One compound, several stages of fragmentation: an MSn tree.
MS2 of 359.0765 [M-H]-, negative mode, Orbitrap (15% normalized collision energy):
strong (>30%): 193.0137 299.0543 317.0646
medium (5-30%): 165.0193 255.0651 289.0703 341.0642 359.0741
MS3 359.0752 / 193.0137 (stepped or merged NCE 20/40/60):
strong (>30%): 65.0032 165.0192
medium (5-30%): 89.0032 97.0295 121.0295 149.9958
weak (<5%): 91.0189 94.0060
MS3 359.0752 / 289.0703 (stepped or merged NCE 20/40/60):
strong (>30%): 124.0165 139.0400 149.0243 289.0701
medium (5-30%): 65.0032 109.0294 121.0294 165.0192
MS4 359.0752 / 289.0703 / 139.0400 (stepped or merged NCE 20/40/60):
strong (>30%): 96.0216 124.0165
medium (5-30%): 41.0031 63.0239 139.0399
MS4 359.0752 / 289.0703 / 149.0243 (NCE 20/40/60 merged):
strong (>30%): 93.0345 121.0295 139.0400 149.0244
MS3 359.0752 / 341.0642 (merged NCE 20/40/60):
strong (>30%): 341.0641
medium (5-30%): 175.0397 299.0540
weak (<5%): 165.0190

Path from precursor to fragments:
C18H15O8-, minus C9H10O3 gives C9H5O5-
C18H15O8-, minus C3H2O2 gives C15H13O6-, minus C8H6O3 gives C7H7O3-
C18H15O8-, minus C3H2O2 gives C15H13O6-, minus C7H8O3 gives C8H5O3-
C18H15O8-, minus H2O gives C18H13O7-
FORMULA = C18H16O8
CLASS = O-methylated flavonoids
NP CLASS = Shikimates and Phenylpropanoids; Flavonoids
SMILES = COc1cc(O)c2c(c1)OC(c1ccc(O)c(O)c1)C(OC(C)=O)C2=O
NAME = 3-O-acetylpadmatin
